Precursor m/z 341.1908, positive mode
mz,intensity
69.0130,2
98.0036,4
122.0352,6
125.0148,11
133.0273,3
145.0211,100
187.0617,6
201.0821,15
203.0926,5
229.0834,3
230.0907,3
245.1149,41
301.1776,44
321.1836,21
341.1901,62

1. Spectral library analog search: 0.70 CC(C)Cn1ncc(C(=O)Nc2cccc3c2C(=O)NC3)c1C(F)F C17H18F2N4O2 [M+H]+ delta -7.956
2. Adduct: [M+H]+
3. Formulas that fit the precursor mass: C14H29FN2O4S (+0.9 ppm), C15H22F2N6O (+3.6 ppm), C9H25ClN10O2 (-4.5 ppm), C15H30FO5P (+6.0 ppm), C16H27F3O4 (-7.7 ppm); 38 CHNOPSFCl formulas within 10 ppm
4. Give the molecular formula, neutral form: C15H22F2N6O
5. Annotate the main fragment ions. 321.1836 C15H22FN6O+, 301.1776 C15H21N6O+, 245.1149 C11H13N6O+, 145.0211 C5H3F2N2O+, 125.0148 C5H2FN2O+
6. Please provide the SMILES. n1c(C(C)C)nn(C)c1NC(=O)c1cnn(CC(C)C)c1C(F)F
7. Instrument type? Bruker timsTOF Pro 2
8. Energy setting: 20/40/60 eV combined
9. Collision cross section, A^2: 180.8
